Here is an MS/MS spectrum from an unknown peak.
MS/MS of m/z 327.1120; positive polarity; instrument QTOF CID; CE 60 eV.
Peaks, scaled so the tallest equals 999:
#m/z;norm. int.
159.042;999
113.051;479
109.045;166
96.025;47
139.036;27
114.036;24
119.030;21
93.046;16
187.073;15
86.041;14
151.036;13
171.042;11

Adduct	[M+H]+
Formula	C16H14F4N2O
Smiles	CC(C)(C(=O)Nc1ccncc1F)c1cccc(C(F)(F)F)c1
